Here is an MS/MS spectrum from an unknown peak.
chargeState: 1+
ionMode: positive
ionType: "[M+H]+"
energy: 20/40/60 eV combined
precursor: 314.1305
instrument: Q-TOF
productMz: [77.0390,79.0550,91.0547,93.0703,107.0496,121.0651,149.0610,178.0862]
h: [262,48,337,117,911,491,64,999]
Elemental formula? C17H16FN3O2. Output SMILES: CNC(=O)COc1cccc(CNc2ccc(F)cc2C#N)c1.
